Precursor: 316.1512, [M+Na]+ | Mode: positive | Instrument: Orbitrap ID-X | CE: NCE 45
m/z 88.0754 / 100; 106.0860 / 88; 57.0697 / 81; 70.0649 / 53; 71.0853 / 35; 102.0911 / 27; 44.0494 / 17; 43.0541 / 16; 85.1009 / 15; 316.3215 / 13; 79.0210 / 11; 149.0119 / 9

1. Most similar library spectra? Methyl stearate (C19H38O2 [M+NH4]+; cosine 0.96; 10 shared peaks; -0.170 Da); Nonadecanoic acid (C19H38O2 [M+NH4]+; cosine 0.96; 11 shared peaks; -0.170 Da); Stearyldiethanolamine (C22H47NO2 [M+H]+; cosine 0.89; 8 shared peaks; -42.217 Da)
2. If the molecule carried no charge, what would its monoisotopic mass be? 293.1627
3. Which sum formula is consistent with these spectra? C16H23NO4
4. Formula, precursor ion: C16H23NNaO4+
5. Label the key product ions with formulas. 102.0911 C5H12NO+; 88.0754 C4H10NO+; 71.0853 C5H11+; 70.0649 C4H8N+; 57.0697 C4H9+
6. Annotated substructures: ester, amide, phenol, methoxy, benzene ring
7. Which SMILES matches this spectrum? CCCCCC(=O)NC(Cc1ccc(O)cc1)C(=O)OC
8. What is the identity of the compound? Defensamide
